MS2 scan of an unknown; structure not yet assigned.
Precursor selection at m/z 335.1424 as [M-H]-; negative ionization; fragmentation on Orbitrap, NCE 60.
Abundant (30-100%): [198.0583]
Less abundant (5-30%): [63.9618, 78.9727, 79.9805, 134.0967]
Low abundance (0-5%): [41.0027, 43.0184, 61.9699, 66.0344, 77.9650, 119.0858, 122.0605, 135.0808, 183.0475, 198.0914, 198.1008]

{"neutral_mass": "336.1508", "precursor_ion": "C17H23N2O3S-", "fragments": "198.0583 C9H12NO2S-; 79.9805 H2NO2S-; 63.9618 O2S-", "formula": "C17H24N2O3S", "rdbe": "7", "groups": "alcohol; sulfonamide; benzene ring", "smiles": "Cc1cc(C)c(S(=O)(=O)NCCC(O)c2cccn2C)cc1C"}
